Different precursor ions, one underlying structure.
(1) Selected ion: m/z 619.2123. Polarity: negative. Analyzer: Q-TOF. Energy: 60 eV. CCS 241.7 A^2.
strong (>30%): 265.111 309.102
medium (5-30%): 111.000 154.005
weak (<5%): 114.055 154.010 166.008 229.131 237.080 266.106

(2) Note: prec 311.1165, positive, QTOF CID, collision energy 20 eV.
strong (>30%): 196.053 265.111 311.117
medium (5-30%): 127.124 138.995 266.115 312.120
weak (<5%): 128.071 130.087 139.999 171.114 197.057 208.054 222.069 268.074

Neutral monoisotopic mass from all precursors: 310.1098 from 619.2123 as [2M-H]-, 310.1092 from 311.1165 as [M+H]+.
Predicted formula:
C15H19ClN2O3
MS2 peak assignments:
from the [2M-H]- precursor, 265.111 C14H18ClN2O-, 154.005 C7H5ClNO-, 111.000 C6H4Cl-
Q: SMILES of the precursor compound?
CC(C(=O)O)N1CCCN(C(=O)c2ccc(Cl)cc2)CC1
